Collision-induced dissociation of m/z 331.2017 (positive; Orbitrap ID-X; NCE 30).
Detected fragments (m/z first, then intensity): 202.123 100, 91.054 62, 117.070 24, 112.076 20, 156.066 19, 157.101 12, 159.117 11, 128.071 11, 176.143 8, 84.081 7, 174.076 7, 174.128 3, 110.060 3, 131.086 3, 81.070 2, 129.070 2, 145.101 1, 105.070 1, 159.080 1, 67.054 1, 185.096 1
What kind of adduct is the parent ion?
[M+H]+
Precursor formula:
C19H27N2O3+
Calculated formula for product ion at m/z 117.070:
C9H9+
Lost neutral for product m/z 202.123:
C6H11NO2
Identify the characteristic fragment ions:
91.054 = benzyl/tropylium; 84.081 = tetrahydropyridinium (piperidine type)
Predicted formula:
C19H26N2O3
Rings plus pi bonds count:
8
Moieties:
carboxylic acid; urea; benzene ring; piperidine
Proposed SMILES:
O=C(O)C1CCN(C(=O)N2CCC(Cc3ccccc3)CC2)CC1
